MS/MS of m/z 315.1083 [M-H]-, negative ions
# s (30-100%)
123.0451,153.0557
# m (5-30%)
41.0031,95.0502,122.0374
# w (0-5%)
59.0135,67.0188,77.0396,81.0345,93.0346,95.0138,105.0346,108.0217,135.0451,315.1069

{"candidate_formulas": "C16H17FN4S (-0.7 ppm), C14H20O8 (-0.8 ppm), C11H20N6OS2 (+5.0 ppm); 28 CHNOPSFCl formulas within 5 ppm", "formula": "C14H20O8", "fragments": "153.0557 C8H9O3-; 135.0451 C8H7O2-; 123.0451 C7H7O2-; 122.0374 C7H6O2-; 95.0502 C6H7O-; 93.0346 C6H5O-; 41.0031 C2HO-", "neutral_losses": "C6H10O5 (an anhydrohexose) to 153.0557; C6H12O6 (a hexose) to 135.0451", "np_class": "Shikimates and Phenylpropanoids; Phenylethanoids (C6-C2); Phenylethanoids", "groups": "phenol, alcohol, glycoside, benzene ring", "name": "2-Hydroxy-4-(2-hydroxyethyl)phenyl-beta-D-glucopyranoside", "smiles": "OCCc1ccc(OC2OC(CO)C(O)C(O)C2O)c(O)c1", "reported_from": "Olea europaea", "instrument": "Orbitrap ID-X, MSn scans merged into one pseudo-MS2", "collision_energy": "merged NCE 20/30/40/60"}
